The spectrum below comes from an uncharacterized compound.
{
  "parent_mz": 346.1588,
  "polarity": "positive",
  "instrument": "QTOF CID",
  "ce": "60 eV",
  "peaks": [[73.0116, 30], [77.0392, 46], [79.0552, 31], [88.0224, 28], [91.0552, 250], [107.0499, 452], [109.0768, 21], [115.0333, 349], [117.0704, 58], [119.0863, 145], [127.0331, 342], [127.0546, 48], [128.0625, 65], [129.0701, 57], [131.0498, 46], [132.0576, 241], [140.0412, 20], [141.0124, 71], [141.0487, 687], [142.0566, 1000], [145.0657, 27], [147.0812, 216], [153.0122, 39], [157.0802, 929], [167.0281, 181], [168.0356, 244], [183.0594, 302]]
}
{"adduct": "[M+H]+", "neutral_mass": "345.1511", "precursor_ion": "C18H24N3O2S+", "fragments": "157.0802 C7H13N2S+; 142.0566 C6H10N2S+; 141.0487 C6H9N2S+", "diagnostic_ions": "91.0552 = benzyl/tropylium", "formula": "C18H23N3O2S", "rdbe": "9", "groups": "phenol, urea, benzene ring, pyrrolidine, thiazole", "smiles": "Cc1sc(NC(=O)N2CCCC2c2ccc(O)cc2)nc1C(C)C"}
